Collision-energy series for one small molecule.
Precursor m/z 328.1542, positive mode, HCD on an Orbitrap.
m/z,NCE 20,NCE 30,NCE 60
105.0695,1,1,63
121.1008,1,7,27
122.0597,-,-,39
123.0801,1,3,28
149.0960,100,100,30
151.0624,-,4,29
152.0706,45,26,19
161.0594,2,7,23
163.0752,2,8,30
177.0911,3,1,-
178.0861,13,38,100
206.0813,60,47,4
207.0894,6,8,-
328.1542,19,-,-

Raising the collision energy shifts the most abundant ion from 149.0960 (C10H13O+) to 178.0861 (C10H12NO2+).
{"adduct": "[M+H]+", "fragments": "206.0813 C11H12NO3+; 178.0861 C10H12NO2+; 163.0752 C10H11O2+; 161.0594 C10H9O2+; 152.0706 C8H10NO2+; 151.0624 C8H9NO2+; 149.0960 C10H13O+; 123.0801 C8H11O+", "formula": "C19H21NO4", "smiles": "Cc1cc(C)cc(OC(C)C(=O)Nc2ccc3c(c2)OCCO3)c1", "name": "N-(2,3-dihydro-1,4-benzodioxin-6-yl)-2-(3,5-dimethylphenoxy)propanamide"}
